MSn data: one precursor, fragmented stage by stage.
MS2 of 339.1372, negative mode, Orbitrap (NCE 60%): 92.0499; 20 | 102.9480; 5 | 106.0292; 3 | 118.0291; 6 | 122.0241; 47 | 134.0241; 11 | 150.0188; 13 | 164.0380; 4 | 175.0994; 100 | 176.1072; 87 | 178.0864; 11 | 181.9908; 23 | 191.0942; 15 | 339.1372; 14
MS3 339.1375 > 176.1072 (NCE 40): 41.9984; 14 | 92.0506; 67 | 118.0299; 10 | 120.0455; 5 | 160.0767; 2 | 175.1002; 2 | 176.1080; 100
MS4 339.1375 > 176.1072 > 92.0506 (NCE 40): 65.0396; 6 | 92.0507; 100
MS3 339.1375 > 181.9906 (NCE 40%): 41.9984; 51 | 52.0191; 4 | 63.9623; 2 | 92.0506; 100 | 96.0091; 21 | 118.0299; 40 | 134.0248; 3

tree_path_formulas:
C16H23N2O4S- -(C5H9NO3S)-> C11H14NO- -(C5H8O)-> C6H6N-
C16H23N2O4S- -(C9H19NO)-> C7H4NO3S-
{"adduct": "[M-H]-", "formula": "C16H24N2O4S", "smiles": "CC(C)(C)C(=O)Nc1ccc(S(=O)(=O)NCC2CCCO2)cc1"}
